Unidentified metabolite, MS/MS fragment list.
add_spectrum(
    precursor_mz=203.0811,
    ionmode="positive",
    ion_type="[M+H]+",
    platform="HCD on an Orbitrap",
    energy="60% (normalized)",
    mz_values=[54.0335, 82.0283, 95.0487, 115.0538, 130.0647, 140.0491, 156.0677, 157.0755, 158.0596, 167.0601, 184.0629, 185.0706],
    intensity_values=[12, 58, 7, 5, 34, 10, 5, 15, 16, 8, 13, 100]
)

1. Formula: C11H10N2O2
2. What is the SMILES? c12nc3ccccc3c(=O)n1CCC2O
3. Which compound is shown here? Vasicinone
